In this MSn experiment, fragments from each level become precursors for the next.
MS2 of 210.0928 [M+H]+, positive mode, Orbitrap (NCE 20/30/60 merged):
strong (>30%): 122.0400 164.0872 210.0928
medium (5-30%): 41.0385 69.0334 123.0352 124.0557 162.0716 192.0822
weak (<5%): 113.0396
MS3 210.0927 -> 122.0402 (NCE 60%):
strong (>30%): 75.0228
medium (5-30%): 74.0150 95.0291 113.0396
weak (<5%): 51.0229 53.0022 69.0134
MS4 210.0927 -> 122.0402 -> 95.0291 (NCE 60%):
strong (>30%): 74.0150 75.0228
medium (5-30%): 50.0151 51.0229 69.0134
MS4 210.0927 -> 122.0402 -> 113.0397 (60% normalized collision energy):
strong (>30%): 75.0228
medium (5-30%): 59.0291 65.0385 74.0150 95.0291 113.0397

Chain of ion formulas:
C11H13FNO2+ -(C4H8O2)-> C7H5FN+ -(CHN)-> C6H4F+
MolecularFormula: C11H12FNO2
Deduced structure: c1cccc(F)c1N1CCC(C(=O)O)C1
